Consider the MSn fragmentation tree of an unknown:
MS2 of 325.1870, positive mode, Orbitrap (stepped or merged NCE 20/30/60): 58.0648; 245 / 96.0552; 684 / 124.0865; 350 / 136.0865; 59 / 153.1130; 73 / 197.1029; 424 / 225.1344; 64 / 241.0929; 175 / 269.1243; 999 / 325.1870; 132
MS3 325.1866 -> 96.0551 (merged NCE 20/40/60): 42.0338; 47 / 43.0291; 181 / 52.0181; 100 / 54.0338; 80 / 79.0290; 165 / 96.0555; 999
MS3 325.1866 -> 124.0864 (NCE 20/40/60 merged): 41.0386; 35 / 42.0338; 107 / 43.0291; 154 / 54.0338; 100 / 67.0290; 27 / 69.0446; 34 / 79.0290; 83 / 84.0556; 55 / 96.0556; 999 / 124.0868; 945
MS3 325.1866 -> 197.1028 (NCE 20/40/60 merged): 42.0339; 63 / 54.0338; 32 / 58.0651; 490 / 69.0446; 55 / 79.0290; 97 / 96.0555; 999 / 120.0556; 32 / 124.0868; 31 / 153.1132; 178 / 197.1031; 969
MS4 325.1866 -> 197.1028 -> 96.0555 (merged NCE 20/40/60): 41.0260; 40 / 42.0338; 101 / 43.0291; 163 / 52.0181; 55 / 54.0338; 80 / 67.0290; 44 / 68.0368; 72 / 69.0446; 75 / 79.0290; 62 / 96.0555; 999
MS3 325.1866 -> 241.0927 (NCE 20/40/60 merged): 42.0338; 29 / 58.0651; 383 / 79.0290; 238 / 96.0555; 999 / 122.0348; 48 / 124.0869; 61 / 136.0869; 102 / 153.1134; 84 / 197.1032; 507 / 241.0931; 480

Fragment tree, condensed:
C15H25N4O4+ -(C11H19NO4)-> C4H6N3+
C15H25N4O4+ -(C9H15NO4)-> C6H10N3+
C15H25N4O4+ -(C7H12O2)-> C8H13N4O2+ -(C4H7NO2)-> C4H6N3+
C15H25N4O4+ -(C6H12)-> C9H13N4O4+
Adduct	[M+H]+
Formula	C15H24N4O4
Class	Organoheterocyclic compounds > Pyrrolopyrazoles
Smiles	C(C)OC(=O)n1nc(N)c2c1C(C)(C)N(C(=O)OC(C)(C)C)C2
